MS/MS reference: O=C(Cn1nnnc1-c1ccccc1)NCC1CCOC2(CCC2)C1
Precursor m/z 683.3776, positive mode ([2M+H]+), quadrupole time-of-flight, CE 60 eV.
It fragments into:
77.039;4.0 "C6H5+"
93.071;7.0 "C7H9+"
95.086;6.7 "C7H11+"
109.101;2.8 "C8H13+"
119.062;17.2
131.061;8.3
154.123;3.7 "C9H16NO+"
160.088;5.6
176.083;100.0
188.083;3.3
